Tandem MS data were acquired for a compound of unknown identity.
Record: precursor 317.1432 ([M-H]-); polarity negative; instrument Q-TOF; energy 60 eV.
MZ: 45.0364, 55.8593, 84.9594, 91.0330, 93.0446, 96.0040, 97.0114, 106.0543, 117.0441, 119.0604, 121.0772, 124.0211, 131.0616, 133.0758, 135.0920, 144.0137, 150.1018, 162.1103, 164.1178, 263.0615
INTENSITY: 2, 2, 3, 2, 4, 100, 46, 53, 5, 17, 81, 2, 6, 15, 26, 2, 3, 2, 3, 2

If [M-H]- is correct, the neutral compound is 317.1432 + 1.0073 = 318.1505 Da.
Only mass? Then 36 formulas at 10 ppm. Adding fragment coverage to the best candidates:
C9H19FN10S +1.8 ppm, 97%
C16H22N4OS -3.0 ppm, 97%
C13H23FN4O2S -6.6 ppm, 97%
C11H22N6O3S +9.6 ppm, 97%
Equally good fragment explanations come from C16H22N4OS and C9H19FN10S. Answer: C16H22N4OS, with -3.0 ppm error and RDBE 8.
Major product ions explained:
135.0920 C8H11N2-, loss of C8H10N2OS
133.0758 C8H9N2-, loss of C8H12N2OS
121.0772 C7H9N2-, loss of C9H12N2OS
119.0604 C7H7N2-, loss of C9H14N2OS
106.0543 C6H6N2-, loss of C10H15N2OS
97.0114 C5H5S-, loss of C11H16N4O
96.0040 C5H4S-, loss of C11H17N4O
Structure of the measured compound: 2-[3-(1H-pyrazol-5-yl)piperidin-1-yl]-N-[2-(thiophen-2-yl)ethyl]acetamide, C16H22N4OS, O=C(CN1CCCC(c2ccn[nH]2)C1)NCCc1cccs1.
The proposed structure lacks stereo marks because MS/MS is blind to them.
